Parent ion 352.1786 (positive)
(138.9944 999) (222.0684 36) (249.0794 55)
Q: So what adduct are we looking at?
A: [M+H]+
Q: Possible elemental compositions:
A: C18H26ClN3O2 (-0.1 ppm), C15H27ClFN3O3 (-3.3 ppm), C10H23FN9O2P (+4.8 ppm); 20 CHNOPSFCl formulas within 5 ppm
Q: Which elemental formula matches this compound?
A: C18H26ClN3O2
Q: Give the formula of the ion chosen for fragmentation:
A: C18H27ClN3O2+
Q: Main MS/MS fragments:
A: 249.0794 C13H14ClN2O+, 222.0684 C12H13ClNO+, 138.9944 C7H4ClO+
Q: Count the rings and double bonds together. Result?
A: 7
Q: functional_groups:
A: amide; tertiary amine; benzene ring; piperidine; aryl chloride
Q: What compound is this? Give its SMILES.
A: CN(C)CCCNC(=O)C1CCN(C(=O)c2ccccc2Cl)CC1
Q: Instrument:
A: Orbitrap ID-X
Q: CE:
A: 60% (normalized)
